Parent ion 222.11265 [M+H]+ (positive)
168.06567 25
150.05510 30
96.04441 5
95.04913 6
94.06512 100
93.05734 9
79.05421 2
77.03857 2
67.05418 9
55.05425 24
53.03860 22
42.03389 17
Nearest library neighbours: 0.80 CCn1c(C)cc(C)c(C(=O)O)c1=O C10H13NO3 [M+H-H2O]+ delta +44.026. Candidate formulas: C12H15NO3 (+0.8 ppm), C10H17F2NS (+1.8 ppm), C9H16FNO4 (-4.4 ppm), C7H16ClN5O (+4.7 ppm). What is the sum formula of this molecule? C12H15NO3. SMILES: Cc1cc(C)c(C(=O)O)c(OC2CCC2)n1. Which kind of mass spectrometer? Orbitrap ID-X. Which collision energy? NCE 60%.
